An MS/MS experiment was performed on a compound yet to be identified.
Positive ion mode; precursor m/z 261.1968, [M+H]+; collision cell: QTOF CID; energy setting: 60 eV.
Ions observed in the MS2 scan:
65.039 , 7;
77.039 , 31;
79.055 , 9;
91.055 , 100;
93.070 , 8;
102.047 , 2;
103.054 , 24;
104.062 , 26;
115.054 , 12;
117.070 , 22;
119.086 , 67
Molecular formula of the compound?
C16H24N2O
functional_groups:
amide; secondary amine; benzene ring
Give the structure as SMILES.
Cc1cccc(C)c1CNC1CCCCC1C(N)=O
What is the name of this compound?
2-{[(2,6-dimethylphenyl)methyl]amino}cyclohexane-1-carboxamide
